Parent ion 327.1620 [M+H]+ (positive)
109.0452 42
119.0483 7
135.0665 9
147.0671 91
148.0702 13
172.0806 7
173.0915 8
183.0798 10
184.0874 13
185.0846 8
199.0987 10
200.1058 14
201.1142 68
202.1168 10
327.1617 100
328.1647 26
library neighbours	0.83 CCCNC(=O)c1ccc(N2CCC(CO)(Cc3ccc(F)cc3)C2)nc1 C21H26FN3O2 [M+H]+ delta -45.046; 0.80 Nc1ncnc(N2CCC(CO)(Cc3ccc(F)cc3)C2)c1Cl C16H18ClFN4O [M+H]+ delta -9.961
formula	C18H19FN4O
fragments	184.0874 C11H10N3+, 135.0665 C6H7N4+, 109.0452 C7H6F+
rdbe	11
groups	alcohol, benzene ring, pyrrolidine, pyrimidine, aryl fluoride
name	{3-[(4-fluorophenyl)methyl]-1-{7H-pyrrolo[2,3-d]pyrimidin-4-yl}pyrrolidin-3-yl}methanol
smiles	OCC1(Cc2ccc(F)cc2)CCN(c2ncnc3[nH]ccc23)C1
instrument	Bruker timsTOF Pro 2
collision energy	40 eV
ccs	172.4
